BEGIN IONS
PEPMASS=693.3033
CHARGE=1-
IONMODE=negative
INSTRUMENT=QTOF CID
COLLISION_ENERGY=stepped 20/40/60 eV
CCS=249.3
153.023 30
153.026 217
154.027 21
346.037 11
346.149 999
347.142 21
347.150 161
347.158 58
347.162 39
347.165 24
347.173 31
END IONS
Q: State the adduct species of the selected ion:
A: [2M-H]-
Q: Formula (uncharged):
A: C17H19F2N5O
Q: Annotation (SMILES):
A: CCn1cc(NC(=O)C(C(C)C)n2cnc3cc(F)c(F)cc32)cn1
